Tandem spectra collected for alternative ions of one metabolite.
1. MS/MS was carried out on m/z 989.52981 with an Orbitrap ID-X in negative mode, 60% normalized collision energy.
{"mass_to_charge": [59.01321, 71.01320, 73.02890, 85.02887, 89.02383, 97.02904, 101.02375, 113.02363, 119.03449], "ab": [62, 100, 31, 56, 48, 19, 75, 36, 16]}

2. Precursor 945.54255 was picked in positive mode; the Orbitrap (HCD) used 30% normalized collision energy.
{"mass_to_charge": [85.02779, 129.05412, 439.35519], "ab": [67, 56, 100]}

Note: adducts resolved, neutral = 944.5316 from 989.52981 as [M+HCOO]-, 944.5353 from 945.54255 as [M+H]+.
Formula	C48H80O18
Fragments	from the [M+HCOO]- precursor, 101.02375 C4H5O3-; 89.02383 C3H5O3-; 85.02887 C4H5O2-; 71.01320 C3H3O2-; 59.01321 C2H3O2-
Name	Nepasaikosaponin k
Smiles	CC1OC(OC2C(COC3OC(CO)C(O)C(O)C3O)OC(OC3CCC4(C)C(CCC5(C)C4CC=C4C6CC(C)(C)CCC6(CO)C(O)CC45C)C3(C)CO)C(O)C2O)C(O)C(O)C1O
